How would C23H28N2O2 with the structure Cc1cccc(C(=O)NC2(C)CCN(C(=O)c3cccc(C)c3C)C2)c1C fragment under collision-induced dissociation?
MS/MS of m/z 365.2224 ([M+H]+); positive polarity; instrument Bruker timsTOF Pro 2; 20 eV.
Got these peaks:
ProductMz Abundance assignment
365.223 44.0 C23H29N2O2+
234.149 5.6
216.139 3.8 C14H18NO+
133.065 100.0 C9H9O+
105.070 3.8 C8H9+
84.081 6.8 C5H10N+
CCS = 194.6
